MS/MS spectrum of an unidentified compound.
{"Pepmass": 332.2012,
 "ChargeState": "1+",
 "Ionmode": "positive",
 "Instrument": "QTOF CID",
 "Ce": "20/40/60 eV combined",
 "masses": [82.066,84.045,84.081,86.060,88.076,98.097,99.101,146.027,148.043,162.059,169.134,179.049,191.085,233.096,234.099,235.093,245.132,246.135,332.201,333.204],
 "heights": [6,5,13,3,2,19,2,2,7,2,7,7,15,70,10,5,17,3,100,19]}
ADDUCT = [M+H]+
NEUTRAL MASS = 331.1930
PRECURSOR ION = C15H30N3O3S+
FORMULA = C15H29N3O3S
GROUPS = tertiary amine, sulfonamide, piperidine, morpholine
SMILES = CC1CCN(S(=O)(=O)N2CCC(N3CCOCC3)CC2)CC1
